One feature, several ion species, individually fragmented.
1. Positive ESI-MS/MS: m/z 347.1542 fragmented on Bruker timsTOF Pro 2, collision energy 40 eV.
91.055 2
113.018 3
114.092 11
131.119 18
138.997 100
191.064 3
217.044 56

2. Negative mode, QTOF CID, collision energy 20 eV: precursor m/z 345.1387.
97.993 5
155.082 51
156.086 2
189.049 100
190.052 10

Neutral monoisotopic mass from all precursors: 346.1469 from 347.1542 as [M+H]+, 346.1460 from 345.1387 as [M-H]-.
formula: C17H22N4O2S
fragments: from the [M+H]+ precursor, 217.044 C11H9N2OS+; 138.997 C5H3N2OS+; 131.119 C6H15N2O+; 114.092 C6H12NO+
smiles: CNC(=O)C(C)(C)CNC(=O)Nc1nc(Cc2ccccc2)cs1
name: 3-{[(4-benzyl-1,3-thiazol-2-yl)carbamoyl]amino}-N,2,2-trimethylpropanamide
